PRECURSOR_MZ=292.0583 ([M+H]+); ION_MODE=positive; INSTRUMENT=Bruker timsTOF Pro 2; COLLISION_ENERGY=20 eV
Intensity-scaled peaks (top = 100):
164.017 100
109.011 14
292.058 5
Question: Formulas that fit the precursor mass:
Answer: C11H14ClNO6 (+0.2 ppm), C10H14NO7P (+0.8 ppm), C6H15Cl2N5O4 (+3.1 ppm), C13H13N3OS2 (+3.5 ppm); 52 CHNOPSFCl formulas within 10 ppm
Question: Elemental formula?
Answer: C13H13N3OS2
Question: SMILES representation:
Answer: n1(CC)ccnc1SCc1ncc(-c2cccs2)o1
